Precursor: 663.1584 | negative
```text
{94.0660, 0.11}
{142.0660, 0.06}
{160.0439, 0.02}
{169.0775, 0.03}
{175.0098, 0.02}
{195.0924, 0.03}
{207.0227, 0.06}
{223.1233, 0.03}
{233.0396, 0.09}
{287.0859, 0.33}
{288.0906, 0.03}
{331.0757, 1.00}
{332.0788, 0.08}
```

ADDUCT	[2M-H]-
FORMULA	C16H16N2O4S
FRAGMENTS	331.0757 C16H15N2O4S-, 287.0859 C15H15N2O2S-, 94.0660 C6H8N-
SMILES	n1cc(S(=O)(=O)N2C3CCC2C(C(=O)O)C3)cc2ccccc12
INSTRUMENT	Bruker timsTOF Pro 2
COLLISION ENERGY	60 eV
CCS	236.8
